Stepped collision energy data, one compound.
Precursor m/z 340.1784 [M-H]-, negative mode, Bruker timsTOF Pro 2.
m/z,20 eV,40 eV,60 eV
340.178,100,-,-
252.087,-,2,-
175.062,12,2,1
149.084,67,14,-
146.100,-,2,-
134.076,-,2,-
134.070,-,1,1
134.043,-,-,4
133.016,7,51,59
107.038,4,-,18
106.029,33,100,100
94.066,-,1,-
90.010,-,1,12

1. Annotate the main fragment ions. 175.062 C8H7N4O-; 149.084 C7H9N4-; 133.016 C5HN4O-; 107.038 C4H3N4-; 90.010 C4N3-
2. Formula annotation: C18H23N5O2
3. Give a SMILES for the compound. Cc1ccc(CN(CCO)C(=O)Nc2nn(C(C)C)cc2C#N)cc1
